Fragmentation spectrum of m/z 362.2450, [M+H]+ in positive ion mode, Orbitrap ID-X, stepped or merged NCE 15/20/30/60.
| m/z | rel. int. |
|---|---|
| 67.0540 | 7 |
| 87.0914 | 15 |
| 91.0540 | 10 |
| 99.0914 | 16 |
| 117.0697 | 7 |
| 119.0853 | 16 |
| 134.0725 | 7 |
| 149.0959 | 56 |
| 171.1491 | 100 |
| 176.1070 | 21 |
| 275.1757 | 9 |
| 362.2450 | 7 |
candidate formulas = C18H36NO4P (-1.3 ppm), C13H31N9OS (+1.4 ppm), C20H31N3O3 (+3.3 ppm), C18H28FN7 (-3.6 ppm), C10H29F2N9O3 (+4.4 ppm); 9 CHNOPSFCl formulas within 5 ppm
formula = C20H31N3O3
rdbe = 7
smiles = COc1ccc(C)cc1C(C)NC(=O)N1CCN(C2CCOCC2)CC1
